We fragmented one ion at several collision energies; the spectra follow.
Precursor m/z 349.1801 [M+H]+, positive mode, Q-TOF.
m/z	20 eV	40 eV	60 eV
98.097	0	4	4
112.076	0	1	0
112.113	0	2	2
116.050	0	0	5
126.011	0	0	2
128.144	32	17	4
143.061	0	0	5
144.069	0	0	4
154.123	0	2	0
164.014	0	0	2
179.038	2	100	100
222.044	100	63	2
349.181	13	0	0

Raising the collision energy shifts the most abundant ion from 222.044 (C10H9ClN3O+) to 179.038 (C9H8ClN2+).
Question: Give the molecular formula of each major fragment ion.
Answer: 222.044 C10H9ClN3O+; 179.038 C9H8ClN2+; 128.144 C8H18N+
Question: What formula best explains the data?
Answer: C18H25ClN4O
Question: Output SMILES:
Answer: CC1CCN(C(=O)NCc2nc3cccc(Cl)c3n2C)CC1(C)C
Question: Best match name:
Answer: N-[(7-chloro-1-methyl-1H-1,3-benzodiazol-2-yl)methyl]-3,3,4-trimethylpiperidine-1-carboxamide
